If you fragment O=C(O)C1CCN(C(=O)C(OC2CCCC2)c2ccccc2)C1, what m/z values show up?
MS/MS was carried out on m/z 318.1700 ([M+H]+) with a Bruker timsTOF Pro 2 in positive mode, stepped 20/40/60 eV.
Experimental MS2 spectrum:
79.0548 2 C6H7+
91.0550 13 C7H7+
107.0499 3 C7H7O+
118.0659 3 C8H8N+
131.0863 3 C10H11+
204.1026 100 C12H14NO2+
232.0973 11 C13H14NO3+
250.1081 2 C13H16NO4+
CCS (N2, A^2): 175.5
